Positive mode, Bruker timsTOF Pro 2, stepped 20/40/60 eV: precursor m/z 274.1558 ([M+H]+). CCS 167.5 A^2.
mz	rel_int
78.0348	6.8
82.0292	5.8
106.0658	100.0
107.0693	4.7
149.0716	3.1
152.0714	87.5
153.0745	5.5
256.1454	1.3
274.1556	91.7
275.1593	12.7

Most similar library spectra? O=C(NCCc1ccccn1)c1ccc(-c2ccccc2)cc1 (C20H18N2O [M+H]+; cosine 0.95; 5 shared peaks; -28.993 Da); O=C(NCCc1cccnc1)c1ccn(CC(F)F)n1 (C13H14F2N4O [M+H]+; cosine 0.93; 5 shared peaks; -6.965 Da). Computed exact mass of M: 273.1477. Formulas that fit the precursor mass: C12H20FN3O3 (-1.3 ppm), C7H21ClFN7O (+1.9 ppm), C15H19N3O2 (+2.9 ppm), C12H23ClF3N (+5.2 ppm), C10H19F4N3O (+7.7 ppm); 13 CHNOPSFCl formulas within 10 ppm. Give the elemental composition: C15H19N3O2. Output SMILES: Cc1noc(C(C)C)c1C(=O)NCCc1ccccn1.
